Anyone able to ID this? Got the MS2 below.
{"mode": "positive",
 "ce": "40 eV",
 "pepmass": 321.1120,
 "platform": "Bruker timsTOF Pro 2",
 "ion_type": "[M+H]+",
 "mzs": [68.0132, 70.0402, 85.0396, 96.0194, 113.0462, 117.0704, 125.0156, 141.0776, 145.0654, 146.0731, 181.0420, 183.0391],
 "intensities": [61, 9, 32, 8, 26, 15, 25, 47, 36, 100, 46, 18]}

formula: C15H17ClN4O2
smiles: CCn1nncc1C(=O)NC1CCCOc2c(Cl)cccc21
